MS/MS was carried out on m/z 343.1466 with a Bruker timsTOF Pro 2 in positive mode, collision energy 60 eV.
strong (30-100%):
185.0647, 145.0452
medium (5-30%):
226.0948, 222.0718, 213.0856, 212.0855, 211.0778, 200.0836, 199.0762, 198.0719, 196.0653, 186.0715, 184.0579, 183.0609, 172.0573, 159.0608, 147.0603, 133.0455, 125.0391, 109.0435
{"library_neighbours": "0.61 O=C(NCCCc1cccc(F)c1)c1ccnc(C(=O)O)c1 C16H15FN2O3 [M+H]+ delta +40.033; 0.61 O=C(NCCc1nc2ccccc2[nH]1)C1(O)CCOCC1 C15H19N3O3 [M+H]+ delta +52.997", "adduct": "[M+H]+", "neutral_mass": "342.1380", "formula": "C19H19FN2O3", "fragments": "186.0715 C12H9FN+, 145.0452 C10H6F+, 109.0435 C7H6F+", "name": "methyl 4-{[2-(4-fluorophenyl)cyclopentyl]carbamoyl}pyridine-2-carboxylate", "smiles": "COC(=O)c1cc(C(=O)NC2CCCC2c2ccc(F)cc2)ccn1"}
